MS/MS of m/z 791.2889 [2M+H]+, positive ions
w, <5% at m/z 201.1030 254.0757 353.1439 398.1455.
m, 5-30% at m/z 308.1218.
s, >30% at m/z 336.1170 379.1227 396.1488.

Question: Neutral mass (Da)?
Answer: 395.1416
Question: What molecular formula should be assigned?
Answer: C20H21N5O2S
Question: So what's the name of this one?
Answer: {2-[(4,5-diphenyl-4H-1,2,4-triazol-3-yl)sulfanyl]-3-methylbutanoyl}urea
Question: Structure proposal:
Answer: CC(C)C(Sc1nnc(-c2ccccc2)n1-c1ccccc1)C(=O)NC(N)=O
Question: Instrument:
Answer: Bruker timsTOF Pro 2
Question: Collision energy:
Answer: stepped 20/40/60 eV
Question: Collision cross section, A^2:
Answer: 273.9
